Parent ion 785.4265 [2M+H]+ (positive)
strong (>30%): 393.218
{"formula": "C24H28N2O3", "precursor_ion": "C48H57N4O6+", "instrument": "Bruker timsTOF Pro 2", "collision_energy": "20 eV", "ccs": "278.4"}
